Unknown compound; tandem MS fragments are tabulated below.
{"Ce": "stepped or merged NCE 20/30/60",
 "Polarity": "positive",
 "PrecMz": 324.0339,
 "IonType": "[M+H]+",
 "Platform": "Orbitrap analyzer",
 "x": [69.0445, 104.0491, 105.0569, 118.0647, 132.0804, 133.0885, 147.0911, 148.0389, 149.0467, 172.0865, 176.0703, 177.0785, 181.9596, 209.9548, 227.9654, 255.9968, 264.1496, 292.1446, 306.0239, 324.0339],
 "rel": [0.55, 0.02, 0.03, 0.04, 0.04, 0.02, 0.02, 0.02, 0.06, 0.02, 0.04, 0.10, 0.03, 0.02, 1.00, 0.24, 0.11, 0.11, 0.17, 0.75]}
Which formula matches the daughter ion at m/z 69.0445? C3H5N2+
What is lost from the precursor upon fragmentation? H2O (water) to 306.0239
Molecular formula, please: C13H14BrN3O2
Annotated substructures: carboxylic acid; aniline nitrogen; benzene ring; imidazole; aryl bromide
Annotation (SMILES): O=C(O)c1cc(Br)cc(NCCCn2ccnc2)c1
